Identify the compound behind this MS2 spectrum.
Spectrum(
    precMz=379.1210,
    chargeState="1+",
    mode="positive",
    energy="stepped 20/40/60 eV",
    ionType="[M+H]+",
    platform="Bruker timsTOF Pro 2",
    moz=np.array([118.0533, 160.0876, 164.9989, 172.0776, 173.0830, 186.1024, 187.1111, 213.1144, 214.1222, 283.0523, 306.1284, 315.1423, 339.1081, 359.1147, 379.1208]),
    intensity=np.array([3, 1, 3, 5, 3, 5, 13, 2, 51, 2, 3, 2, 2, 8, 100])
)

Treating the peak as [M+H]+ leaves a neutral of 379.1210 - 1.0073 = 378.1137 Da.
Candidates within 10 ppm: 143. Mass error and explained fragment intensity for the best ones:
C15H18F4N4OS -0.1 ppm, 100%
C13H15FN10OS +0.6 ppm, 98%
C11H17F2N8O3P +2.1 ppm, 100%
C10H16F2N10O2S -2.4 ppm, 100%
C18H17F3N4S +3.0 ppm, 100%
Parsimony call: C18H17F3N4S (+3.0 ppm, RDBE 11) beats C15H18F4N4OS, which covers the fragments equally but needs more heteroatom kinds.
Going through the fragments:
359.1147 C18H17F2N4S+, loss of hydrogen fluoride (FH)
214.1222 C12H14N4+, loss of C6H4F3S
187.1111 C11H13N3+, loss of C7H5F3NS
186.1024 C11H12N3+, loss of C7H6F3NS
173.0830 C9H9N4+, loss of C9H9F3S
164.9989 C6H4F3S+, loss of C12H14N4
Possible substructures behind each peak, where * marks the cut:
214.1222 *Nc1ccc(-c2nnc3n2CCCC3)cc1
164.9989 *Cc1csc(C(F)(F)F)c1
This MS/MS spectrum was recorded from FC(F)(F)c1cc(CNc2ccc(-c3nnc4n3CCCC4)cc2)cs1, which has the formula C18H17F3N4S.
